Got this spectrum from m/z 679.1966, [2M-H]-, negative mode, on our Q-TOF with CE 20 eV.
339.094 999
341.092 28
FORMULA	C14H17FN4O3S
